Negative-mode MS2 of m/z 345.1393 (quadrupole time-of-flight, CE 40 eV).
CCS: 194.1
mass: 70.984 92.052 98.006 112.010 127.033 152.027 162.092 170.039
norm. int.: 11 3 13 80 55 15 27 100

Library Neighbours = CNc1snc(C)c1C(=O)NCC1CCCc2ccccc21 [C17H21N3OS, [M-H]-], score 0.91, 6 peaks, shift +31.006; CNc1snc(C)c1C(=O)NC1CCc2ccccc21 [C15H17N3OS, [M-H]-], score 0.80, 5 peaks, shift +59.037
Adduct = [M-H]-
Neutral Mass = 346.1463
Candidate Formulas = C9H24ClFN8OS (-0.2 ppm), C17H22N4O2S (+0.7 ppm), C14H29ClFO4P (-3.0 ppm); 68 CHNOPSFCl formulas within 10 ppm
Formula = C17H22N4O2S
Smiles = CCCC(=O)Nc1ccc(CNC(=O)c2c(C)nsc2NC)cc1
